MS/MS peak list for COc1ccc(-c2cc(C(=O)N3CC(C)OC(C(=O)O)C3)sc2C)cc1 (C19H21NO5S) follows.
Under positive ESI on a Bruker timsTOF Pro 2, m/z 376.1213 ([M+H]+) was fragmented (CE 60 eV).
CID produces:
159.0808; 999 | 146.0728; 763 | 231.0477; 363 | 188.0292; 344 | 131.0495; 183 | 160.0341; 168 | 171.0268; 138 | 144.0573; 138 | 203.0526; 132 | 216.0242; 116 | 172.0341; 115 | 103.0546; 111 | 187.0217; 88 | 115.0546; 61 | 116.0621; 60 | 128.0622; 48 | 127.0545; 41 | 159.0266; 36 | 158.0729; 31 | 173.0064; 31
Collision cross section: 193.4
